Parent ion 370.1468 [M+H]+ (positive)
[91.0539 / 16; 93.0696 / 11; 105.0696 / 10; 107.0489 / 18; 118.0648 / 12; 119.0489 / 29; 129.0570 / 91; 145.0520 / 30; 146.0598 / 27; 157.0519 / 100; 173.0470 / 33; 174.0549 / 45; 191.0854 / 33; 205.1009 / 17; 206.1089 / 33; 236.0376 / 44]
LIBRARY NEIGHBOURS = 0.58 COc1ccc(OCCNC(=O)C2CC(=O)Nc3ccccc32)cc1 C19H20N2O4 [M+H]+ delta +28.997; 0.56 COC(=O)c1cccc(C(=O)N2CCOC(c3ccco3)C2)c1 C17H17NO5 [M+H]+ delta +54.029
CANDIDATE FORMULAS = C13H24F5NO3S (-0.5 ppm), C21H23NO3S (-0.9 ppm), C11H19ClF3N9 (-2.4 ppm); 39 CHNOPSFCl formulas within 5 ppm
FORMULA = C21H23NO3S
FRAGMENTS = 236.0376 C11H10NO3S+; 206.1089 C16H14+; 191.0854 C15H11+
CLASS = Phenylpropanoids and polyketides > Stilbenes
SMILES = CCCN1CC(c2ccc(S(C)(=O)=O)cc2)=C(c2ccc(C)cc2)C1=O
NAME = Imrecoxib
INSTRUMENT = Orbitrap ID-X
COLLISION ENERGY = NCE 60%
